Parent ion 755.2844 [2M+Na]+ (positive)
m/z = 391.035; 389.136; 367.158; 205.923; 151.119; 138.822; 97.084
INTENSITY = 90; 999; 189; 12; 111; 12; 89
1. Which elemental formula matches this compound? C15H22N6O3S
2. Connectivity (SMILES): CCn1cncc1S(=O)(=O)NC1CCCN(c2ccnn2CC)C1=O
3. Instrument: Bruker timsTOF Pro 2
4. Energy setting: 60 eV
5. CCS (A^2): 257.8
